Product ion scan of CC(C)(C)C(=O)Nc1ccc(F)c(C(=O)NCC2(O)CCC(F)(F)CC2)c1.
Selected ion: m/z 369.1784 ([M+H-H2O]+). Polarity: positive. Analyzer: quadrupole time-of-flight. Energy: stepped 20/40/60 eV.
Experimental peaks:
<data>
  <pt productMz="369.179" I="94" assignment="C19H24F3N2O2+"/>
  <pt productMz="349.173" I="44" assignment="C19H23F2N2O2+"/>
  <pt productMz="329.167" I="7" assignment="C19H22FN2O2+"/>
  <pt productMz="239.119" I="25" assignment="C12H16FN2O2+"/>
  <pt productMz="223.089" I="4" assignment="C11H12FN2O2+"/>
  <pt productMz="222.094" I="100" assignment="C12H13FNO2+"/>
  <pt productMz="201.038" I="10"/>
  <pt productMz="196.111" I="10"/>
  <pt productMz="131.065" I="9"/>
  <pt productMz="111.061" I="23" assignment="C7H8F+"/>
  <pt productMz="110.040" I="18" assignment="C6H5FN+"/>
  <pt productMz="95.029" I="11" assignment="C6H4F+"/>
</data>
Collision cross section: 190.9
